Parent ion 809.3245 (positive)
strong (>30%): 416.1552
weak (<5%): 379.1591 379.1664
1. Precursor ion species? [2M+Na]+
2. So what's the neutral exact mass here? 393.1664
3. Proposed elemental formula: C20H22F3N3O2
4. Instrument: Bruker timsTOF Pro 2
5. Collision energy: 20 eV
6. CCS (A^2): 267.0
